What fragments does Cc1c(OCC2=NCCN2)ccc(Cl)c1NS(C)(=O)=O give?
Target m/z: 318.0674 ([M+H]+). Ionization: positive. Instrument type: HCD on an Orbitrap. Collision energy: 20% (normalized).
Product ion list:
84.0681 <66.0> 85.0759 <9.1> 195.0320 <2.7> 203.1052 <8.7> 239.0820 <100.0> 318.0672 <64.7>.
